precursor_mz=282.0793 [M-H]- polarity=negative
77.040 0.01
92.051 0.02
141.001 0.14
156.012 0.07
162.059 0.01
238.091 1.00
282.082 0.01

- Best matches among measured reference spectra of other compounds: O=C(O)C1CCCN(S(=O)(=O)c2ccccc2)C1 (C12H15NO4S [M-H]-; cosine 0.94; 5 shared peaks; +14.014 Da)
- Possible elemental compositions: C9H10F5N5 (+3.3 ppm), C11H16F3NO2S (+4.2 ppm), C13H17NO4S (-4.4 ppm), C11H11F2N5O2 (-5.3 ppm), C8H15ClFN5O3 (+6.5 ppm); 28 CHNOPSFCl formulas within 10 ppm
- Top-ranked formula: C13H17NO4S
- Product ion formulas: 238.091 C12H16NO2S-, 156.012 C6H6NO2S-, 141.001 C6H5O2S-
- Which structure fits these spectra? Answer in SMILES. O=C(O)CC1CCCCN1S(=O)(=O)c1ccccc1
- Which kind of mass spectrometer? Bruker timsTOF Pro 2
- CE: stepped 20/40/60 eV
- Collision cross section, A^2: 229.7
